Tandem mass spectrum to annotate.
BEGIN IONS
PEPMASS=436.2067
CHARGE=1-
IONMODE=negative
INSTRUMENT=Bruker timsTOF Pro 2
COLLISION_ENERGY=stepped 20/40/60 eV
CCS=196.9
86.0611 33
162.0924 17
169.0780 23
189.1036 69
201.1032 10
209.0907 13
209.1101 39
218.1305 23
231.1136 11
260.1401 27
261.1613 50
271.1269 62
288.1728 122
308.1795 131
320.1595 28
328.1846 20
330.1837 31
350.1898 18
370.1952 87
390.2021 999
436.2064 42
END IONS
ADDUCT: [M+HCOO]-
FORMULA: C18H28F3N3O3
SMILES: CCCC(=O)N1CCCC(C(=O)N2CC(NC(C)=O)CCC2C(F)(F)F)C1
NAME: N-[1-(1-butanoylpiperidine-3-carbonyl)-6-(trifluoromethyl)piperidin-3-yl]acetamide
